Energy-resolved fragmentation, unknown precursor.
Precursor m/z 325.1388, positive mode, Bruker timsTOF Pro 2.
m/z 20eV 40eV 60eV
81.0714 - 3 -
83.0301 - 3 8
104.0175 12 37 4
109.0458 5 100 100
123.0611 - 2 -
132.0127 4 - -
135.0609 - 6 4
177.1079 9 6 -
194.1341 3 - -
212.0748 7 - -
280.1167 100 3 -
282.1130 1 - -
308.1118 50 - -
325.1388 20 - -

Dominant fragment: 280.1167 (C15H19FNOS+) at low energy, 109.0458 (C7H6F+) at high energy.
Adduct: [M+H]+
Fragments: 308.1118 C16H19FNO2S+; 280.1167 C15H19FNOS+; 109.0458 C7H6F+; 104.0175 C3H6NOS+
Formula: C16H21FN2O2S
Smiles: NC(=O)CSCC(=O)NCC1(c2ccc(F)cc2)CCCC1
